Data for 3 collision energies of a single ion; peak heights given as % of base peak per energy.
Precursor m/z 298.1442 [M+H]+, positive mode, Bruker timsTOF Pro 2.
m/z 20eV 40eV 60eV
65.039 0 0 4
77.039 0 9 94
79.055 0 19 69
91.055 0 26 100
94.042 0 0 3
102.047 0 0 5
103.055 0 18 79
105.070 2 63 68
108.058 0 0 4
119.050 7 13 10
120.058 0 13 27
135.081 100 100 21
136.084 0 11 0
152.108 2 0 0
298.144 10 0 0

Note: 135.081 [C9H11O+] is the top peak at low CE, replaced by 91.055 [C7H7+] once the energy is high.
formula: C18H19NO3
smiles: COc1ccc(CCNC(=O)C2Cc3ccccc3O2)cc1
